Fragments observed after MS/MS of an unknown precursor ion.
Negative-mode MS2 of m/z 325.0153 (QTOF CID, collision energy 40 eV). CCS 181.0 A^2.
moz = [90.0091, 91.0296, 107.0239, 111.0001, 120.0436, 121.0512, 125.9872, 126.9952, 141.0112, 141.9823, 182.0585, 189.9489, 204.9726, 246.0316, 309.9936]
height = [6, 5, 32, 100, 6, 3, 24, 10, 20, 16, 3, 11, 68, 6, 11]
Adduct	[M-H]-
Formula	C12H11ClN4O3S
Groups	methoxy, aniline nitrogen, nitrile, sulfonamide, benzene ring, pyrazole, aryl chloride
Smiles	COc1ccc(S(=O)(=O)Nc2[nH]nc(C)c2C#N)cc1Cl
